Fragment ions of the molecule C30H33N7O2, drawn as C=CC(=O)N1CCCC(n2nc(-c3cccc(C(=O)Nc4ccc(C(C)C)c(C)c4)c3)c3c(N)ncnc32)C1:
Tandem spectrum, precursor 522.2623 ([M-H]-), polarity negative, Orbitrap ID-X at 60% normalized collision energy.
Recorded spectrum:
210.0780 / 1.00 = C11H8N5-
358.1656 / 0.78
183.0673 / 0.38 = C10H7N4-
385.1766 / 0.16 = C22H21N6O-
209.0702 / 0.06 = C11H7N5-
347.1609 / 0.05 = C19H19N6O-
208.0625 / 0.05 = C11H6N5-
140.0505 / 0.04 = C10H6N-
383.1608 / 0.03 = C22H19N6O-
293.1511 / 0.03 = C16H17N6-
168.0566 / 0.02
